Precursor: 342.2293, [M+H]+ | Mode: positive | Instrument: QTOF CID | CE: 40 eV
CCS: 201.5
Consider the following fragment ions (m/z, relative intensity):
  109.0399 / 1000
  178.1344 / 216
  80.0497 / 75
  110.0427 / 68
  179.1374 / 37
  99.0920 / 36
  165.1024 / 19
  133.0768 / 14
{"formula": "C19H27N5O", "smiles": "c1cc(CN2CCN(C(=O)c3cnn(C(C)(C)C)c3C)CC2)ccn1"}
